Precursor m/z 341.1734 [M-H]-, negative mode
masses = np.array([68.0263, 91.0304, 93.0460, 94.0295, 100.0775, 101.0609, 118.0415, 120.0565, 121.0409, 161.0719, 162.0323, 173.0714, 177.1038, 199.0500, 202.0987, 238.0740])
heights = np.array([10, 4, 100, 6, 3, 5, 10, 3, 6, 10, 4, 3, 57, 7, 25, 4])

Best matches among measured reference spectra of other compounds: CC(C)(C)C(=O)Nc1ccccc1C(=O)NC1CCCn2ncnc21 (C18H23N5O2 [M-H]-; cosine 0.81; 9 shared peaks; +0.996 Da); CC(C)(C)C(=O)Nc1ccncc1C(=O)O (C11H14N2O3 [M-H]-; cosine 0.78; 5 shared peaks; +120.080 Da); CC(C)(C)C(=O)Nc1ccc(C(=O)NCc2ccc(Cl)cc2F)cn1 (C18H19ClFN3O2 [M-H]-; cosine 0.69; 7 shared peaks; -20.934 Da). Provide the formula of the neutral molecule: C17H22N6O2. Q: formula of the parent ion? C17H21N6O2-. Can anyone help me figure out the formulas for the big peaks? 202.0987 C11H12N3O-, 177.1038 C10H13N2O-, 118.0415 C6H4N3-, 93.0460 C5H5N2-, 68.0263 C2H2N3-. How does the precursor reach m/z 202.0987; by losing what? C6H9N3O. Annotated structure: c1nccc(NC(=O)C(C)(C)C)c1C(=O)NC1CCCn2ncnc21. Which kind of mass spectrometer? Bruker timsTOF Pro 2. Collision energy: 60 eV. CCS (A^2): 179.5.
